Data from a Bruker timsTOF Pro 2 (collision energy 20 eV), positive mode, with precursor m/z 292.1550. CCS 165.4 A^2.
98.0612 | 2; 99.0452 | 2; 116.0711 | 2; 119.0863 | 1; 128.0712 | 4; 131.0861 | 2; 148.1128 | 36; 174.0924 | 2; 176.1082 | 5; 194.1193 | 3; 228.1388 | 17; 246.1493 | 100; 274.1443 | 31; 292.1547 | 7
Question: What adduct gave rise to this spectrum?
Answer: [M+H]+
Question: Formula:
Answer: C16H21NO4
Question: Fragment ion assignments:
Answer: 274.1443 C16H20NO3+, 246.1493 C15H20NO2+, 228.1388 C15H18NO+, 176.1082 C11H14NO+, 148.1128 C10H14N+
Question: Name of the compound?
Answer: 2-phenyl-2-({[(1s,3s)-3-hydroxycyclobutyl]formamido}methyl)butanoic acid
Question: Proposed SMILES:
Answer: CCC(CNC(=O)C1CC(O)C1)(C(=O)O)c1ccccc1
